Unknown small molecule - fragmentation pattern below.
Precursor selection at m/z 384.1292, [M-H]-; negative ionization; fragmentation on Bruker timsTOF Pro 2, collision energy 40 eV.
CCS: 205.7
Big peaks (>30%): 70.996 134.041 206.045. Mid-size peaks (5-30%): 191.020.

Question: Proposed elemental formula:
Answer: C19H20FN5OS
Question: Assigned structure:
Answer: Cc1nc(Cc2ccc(F)cc2)sc1C(=O)NCc1ccnc(N(C)C)n1
Question: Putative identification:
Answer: N-{[2-(dimethylamino)pyrimidin-4-yl]methyl}-2-[(4-fluorophenyl)methyl]-4-methyl-1,3-thiazole-5-carboxamide
